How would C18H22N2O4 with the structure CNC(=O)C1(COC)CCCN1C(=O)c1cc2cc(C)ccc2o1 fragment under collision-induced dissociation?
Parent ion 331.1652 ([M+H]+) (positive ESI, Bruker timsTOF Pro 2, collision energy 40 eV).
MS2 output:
103.0545 / 5% <C8H7+>
130.0784 / 2%
145.0653 / 2%
159.0447 / 100% <C10H7O2+>
212.1078 / 4% <C14H14NO+>
213.1143 / 4%
240.1026 / 10% <C15H14NO2+>
272.1282 / 3% <C16H18NO3+>
